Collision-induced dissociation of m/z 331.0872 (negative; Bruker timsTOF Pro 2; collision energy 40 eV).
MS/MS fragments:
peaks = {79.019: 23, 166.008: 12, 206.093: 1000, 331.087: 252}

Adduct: [M-H]-
Formula: C15H16N4O3S
Groups: alcohol, urea, pyrrolidine, furan
Smiles: C1C2CC3CC2C(C3O)N1C(=O)Nc1nnc(-c2ccco2)s1
